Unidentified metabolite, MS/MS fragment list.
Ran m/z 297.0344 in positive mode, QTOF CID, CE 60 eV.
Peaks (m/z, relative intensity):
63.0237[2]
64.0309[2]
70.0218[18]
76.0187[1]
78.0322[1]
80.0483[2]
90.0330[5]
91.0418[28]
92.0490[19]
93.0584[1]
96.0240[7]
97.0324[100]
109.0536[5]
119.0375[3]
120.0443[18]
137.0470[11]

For [M+H]+ the neutral molecule weighs 297.0344 - 1.0073 = 296.0271.
Tolerance 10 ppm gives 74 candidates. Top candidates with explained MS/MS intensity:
C11H7F2N4O2P -1.2 ppm, 100%
C12H9FN2O4S +1.4 ppm, 100%
C12H7ClF2N4O -1.8 ppm, 100%
C9H10F2N2O5S -2.5 ppm, 100%
Tie-break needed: C12H9FN2O4S = C11H7F2N4O2P on fragment coverage. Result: C12H9FN2O4S (+1.4 ppm, RDBE 9).
Key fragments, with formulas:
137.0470 C7H7NO2+, loss of C5H3FNO2S
120.0443 C7H6NO+, loss of C5H4FNO3S
96.0240 C5H3FN+, loss of C7H7NO4S
92.0490 C6H6N+, loss of C6H4FNO4S
91.0418 C6H5N+, loss of C6H5FNO4S
90.0330 C6H4N+, loss of C6H6FNO4S
On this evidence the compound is 3-(5-fluoropyridine-3-sulfonamido)benzoic acid (C12H9FN2O4S), SMILES O=C(O)c1cccc(NS(=O)(=O)c2cncc(F)c2)c1.
